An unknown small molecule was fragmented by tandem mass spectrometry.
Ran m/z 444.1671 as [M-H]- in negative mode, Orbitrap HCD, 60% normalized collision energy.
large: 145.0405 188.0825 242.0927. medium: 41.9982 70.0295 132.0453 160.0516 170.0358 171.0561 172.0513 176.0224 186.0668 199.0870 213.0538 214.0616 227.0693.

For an [M-H]- ion, the uncharged species has mass 444.1671 + 1.0073 = 445.1744 Da.
Mass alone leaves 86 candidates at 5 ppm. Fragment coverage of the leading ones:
C16H27N7O6S +0.1 ppm, 100%
C19H24ClN9O2 +0.5 ppm, 100%
C18H24N9O3P +0.9 ppm, 100%
C24H23N5O4 -1.4 ppm, 100%
Equal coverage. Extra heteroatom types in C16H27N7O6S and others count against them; C24H23N5O4 stands (-1.4 ppm, RDBE 16).
Given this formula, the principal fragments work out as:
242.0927 C13H12N3O2-, loss of C11H10N2O2
213.0538 C11H7N3O2-, loss of C13H15N2O2
188.0825 C10H10N3O-, loss of C14H12N2O3
186.0668 C10H8N3O-, loss of C14H14N2O3
172.0513 C9H6N3O-, loss of C15H16N2O3
171.0561 C10H7N2O-, loss of C14H15N3O3
145.0405 C8H5N2O-, loss of C16H17N3O3
132.0453 C8H6NO-, loss of C16H16N4O3
41.9982 CNO-, loss of C23H22N4O3; cyanate
Here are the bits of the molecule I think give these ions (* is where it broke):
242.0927 *CC1C(=O)NC(C)c2nc3ccccc3c(=O)n21
213.0538 *C1NC(=O)C(*)n2c1nc1ccccc1c2=O
188.0825 *NC(C)c1nc2ccccc2c(=O)n1*
186.0668 *NC(C)c1nc2ccccc2c(=O)n1*
Identification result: Fumiquinazoline a (C24H23N5O4) with SMILES c1cccc2c1C(O)(CC1C(=O)NC(C)c3nc4ccccc4c(=O)n31)C1NC(C)C(=O)N21.
Biosynthetic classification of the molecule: Alkaloids > Anthranilic acid alkaloids
Most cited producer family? Trichocomaceae
